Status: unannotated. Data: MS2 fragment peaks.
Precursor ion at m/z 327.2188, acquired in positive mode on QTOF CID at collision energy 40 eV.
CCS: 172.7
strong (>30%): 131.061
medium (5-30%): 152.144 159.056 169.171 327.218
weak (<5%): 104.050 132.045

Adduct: [M+H]+
Neutral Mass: 326.2107
Precursor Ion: C19H27N4O+
Fragments: 169.171 C10H21N2+; 159.056 C9H7N2O+; 152.144 C10H18N+; 131.061 C8H7N2+; 104.050 C7H6N+
Formula: C19H26N4O
Rdbe: 9
Groups: amide, secondary amine, pyridine, piperidine, pyrazole
Smiles: O=C(Cc1cnn2ccccc12)N1CCCC(C2CCNCC2)C1
